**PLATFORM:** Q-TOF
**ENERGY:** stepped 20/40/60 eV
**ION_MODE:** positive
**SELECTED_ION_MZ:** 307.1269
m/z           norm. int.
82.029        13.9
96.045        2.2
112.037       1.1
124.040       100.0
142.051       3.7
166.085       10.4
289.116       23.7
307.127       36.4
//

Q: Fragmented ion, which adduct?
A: [M+H]+
Q: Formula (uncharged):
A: C13H17F3N2O3
Q: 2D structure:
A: Cc1nc(C(=O)N2CCCCC2C(O)C(F)(F)F)c(C)o1
